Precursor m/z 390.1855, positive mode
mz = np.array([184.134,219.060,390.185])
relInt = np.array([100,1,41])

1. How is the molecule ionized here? [M+H]+
2. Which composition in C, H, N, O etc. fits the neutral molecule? C20H27N3O3S
3. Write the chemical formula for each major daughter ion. 184.134 C10H18NO2+
4. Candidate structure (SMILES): c1c(-c2nnc(CN3CCOCC4(CCOCC4)C3)o2)sc2c1CCCC2
5. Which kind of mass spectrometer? Bruker timsTOF Pro 2
6. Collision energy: 20 eV
7. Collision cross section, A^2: 202.4
